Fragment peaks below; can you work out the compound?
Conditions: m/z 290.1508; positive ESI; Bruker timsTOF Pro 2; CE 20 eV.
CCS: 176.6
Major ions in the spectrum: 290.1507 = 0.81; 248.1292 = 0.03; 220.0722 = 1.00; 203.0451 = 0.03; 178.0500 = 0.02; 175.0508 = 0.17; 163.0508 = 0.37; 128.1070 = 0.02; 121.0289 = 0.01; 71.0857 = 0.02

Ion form [M+H]+; neutral M computed as 290.1508 - 1.0073 = 289.1435.
Note: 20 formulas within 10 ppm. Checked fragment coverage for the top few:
C8H19N9OS +0.7 ppm, 96%
C15H19N3O3 +3.1 ppm, 100%
C10H20ClN7O +6.0 ppm, 100%
Equal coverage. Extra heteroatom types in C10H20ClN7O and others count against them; C15H19N3O3 stands (+3.1 ppm, RDBE 8).
Assigned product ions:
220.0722 C10H10N3O3+, loss of C5H10
203.0451 C10H7N2O3+, loss of C5H13N
175.0508 C9H7N2O2+, loss of C6H13NO
163.0508 C8H7N2O2+, loss of C7H13NO
Annotation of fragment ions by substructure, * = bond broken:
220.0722 *NC(=O)COc1ccc(-c2nnco2)cc1
203.0451 *C(=O)COc1ccc(-c2nnco2)cc1
175.0508 *COc1ccc(-c2nnco2)cc1
163.0508 *Oc1ccc(-c2nnco2)cc1
Identified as N-(3-methylbutan-2-yl)-2-[4-(1,3,4-oxadiazol-2-yl)phenoxy]acetamide (C15H19N3O3); SMILES: CC(C)C(C)NC(=O)COc1ccc(-c2nnco2)cc1
